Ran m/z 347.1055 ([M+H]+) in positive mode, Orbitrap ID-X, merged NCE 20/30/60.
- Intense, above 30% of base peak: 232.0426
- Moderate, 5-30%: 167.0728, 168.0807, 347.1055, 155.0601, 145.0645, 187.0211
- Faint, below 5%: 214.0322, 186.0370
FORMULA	C17H18N2O4S
NAME	2-[1-methyl-2-(4-morpholinyl)-2-oxoethyl]-2H-naphtho[1,8-cd]isothiazole 1,1-dioxide
SMILES	CC(C(=O)N1CCOCC1)N1c2cccc3cccc(c23)S1(=O)=O
